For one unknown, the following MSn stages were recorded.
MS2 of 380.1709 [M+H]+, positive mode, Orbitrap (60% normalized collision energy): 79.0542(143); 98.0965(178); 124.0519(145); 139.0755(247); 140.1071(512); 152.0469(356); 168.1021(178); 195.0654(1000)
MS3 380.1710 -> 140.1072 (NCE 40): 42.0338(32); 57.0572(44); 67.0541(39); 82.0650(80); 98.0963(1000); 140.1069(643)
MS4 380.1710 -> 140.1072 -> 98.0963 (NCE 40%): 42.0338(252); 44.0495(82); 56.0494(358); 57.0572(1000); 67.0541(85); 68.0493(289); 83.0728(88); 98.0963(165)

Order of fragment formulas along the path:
C19H26NO7+ -(C11H12O6)-> C8H14NO+ -(C2H2O)-> C6H12N+
{"formula": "C19H25NO7", "smiles": "COc1cc(C(=O)OC2(C(=O)O)CC3CCC(C2)N3C)cc(OC)c1OC"}
